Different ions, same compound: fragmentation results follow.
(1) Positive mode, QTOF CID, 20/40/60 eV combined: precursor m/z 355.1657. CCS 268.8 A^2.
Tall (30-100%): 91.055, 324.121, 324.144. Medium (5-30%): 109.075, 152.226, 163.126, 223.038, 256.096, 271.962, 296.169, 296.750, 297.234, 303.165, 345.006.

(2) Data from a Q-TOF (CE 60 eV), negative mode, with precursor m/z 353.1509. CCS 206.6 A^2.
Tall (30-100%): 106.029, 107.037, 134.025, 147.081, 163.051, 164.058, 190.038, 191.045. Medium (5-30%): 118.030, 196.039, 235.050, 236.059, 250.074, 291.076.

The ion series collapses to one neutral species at 354.1584 from 355.1657 as [M+H]+, 354.1582 from 353.1509 as [M-H]-.
Formula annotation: C20H22N2O4. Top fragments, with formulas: from the [M+H]+ precursor, 91.055 C7H7+. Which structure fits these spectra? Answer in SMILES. CNC(=O)c1cc(OC)ccc1NC(=O)c1cc(C2CC2)oc1C1CC1.
